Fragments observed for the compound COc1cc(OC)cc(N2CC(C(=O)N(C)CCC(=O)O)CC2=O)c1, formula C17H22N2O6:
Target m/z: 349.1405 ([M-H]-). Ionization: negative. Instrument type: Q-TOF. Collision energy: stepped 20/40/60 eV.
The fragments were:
big peaks [above 30% of base peak]	112.0400 [C5H6NO2-] 349.1402 [C17H21N2O6-]
mid-size peaks [5-30%]	84.0454 [C4H6NO-] 102.0561 [C4H8NO2-]
Collision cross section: 183.2
